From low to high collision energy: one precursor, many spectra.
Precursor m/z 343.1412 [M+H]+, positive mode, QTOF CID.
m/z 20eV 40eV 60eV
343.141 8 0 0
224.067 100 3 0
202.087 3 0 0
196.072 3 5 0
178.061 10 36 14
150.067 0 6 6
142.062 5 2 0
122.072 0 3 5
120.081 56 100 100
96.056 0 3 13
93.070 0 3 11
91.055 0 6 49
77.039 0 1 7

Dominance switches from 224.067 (C9H10N3O4+) to 120.081 (C8H10N+) across the collision energy range.
Formula	C17H18N4O4
Smiles	Cc1ccc(N2CC(C(=O)Nc3ccn(CC(=O)O)n3)CC2=O)cc1
